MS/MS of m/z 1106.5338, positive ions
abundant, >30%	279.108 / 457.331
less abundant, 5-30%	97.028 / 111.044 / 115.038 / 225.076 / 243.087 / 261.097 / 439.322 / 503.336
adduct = [M+NH4]+
formula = C52H80O24
class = Prenol lipids / Terpene glycosides
np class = Terpenoids; Triterpenoids
groups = carboxylic acid, ester, alcohol, glycoside
name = 3-GluA-28-Xyl(1-4)Rha(1-2)Ara Medicagenic acid (NMR)
smiles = CC1OC(OC2C(OC(=O)C34CCC(C)(C)CC3C3=CCC5C6(C)CC(O)C(OC7OC(C(=O)O)C(O)C(O)C7O)C(C)(C(=O)O)C6CCC5(C)C3(C)CC4)OCC(O)C2O)C(O)C(O)C1OC1OCC(O)C(O)C1O
reported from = Medicago truncatula, Medicago sativa, Medicago citrina
instrument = Orbitrap ID-X
collision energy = NCE 15%
